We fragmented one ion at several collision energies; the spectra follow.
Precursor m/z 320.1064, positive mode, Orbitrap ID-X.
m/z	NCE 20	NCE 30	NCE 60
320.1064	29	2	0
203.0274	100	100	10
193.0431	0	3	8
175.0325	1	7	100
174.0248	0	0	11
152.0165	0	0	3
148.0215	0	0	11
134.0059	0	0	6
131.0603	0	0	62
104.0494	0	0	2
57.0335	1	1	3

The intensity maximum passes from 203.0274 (C10H7N2OS+) at low energy to 175.0325 (C9H7N2S+) at high energy.
{"adduct": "[M+H]+", "fragments": "203.0274 C10H7N2OS+; 175.0325 C9H7N2S+; 174.0248 C9H6N2S+; 131.0603 C8H7N2+", "formula": "C15H17N3O3S", "smiles": "O=C(NCC1COCCO1)c1cccc(Nc2nccs2)c1"}
